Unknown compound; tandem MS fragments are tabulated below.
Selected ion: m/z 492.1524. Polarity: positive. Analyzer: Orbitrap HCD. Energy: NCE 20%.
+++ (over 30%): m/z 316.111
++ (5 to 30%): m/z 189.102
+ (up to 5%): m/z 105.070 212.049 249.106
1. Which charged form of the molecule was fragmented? [M+H]+
2. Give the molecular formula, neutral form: C25H25N5O2S2
3. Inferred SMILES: CCC(Sc1nc(=O)cc(N)n1CCc1ccccc1)C(=O)Nc1nc(-c2ccccc2)cs1
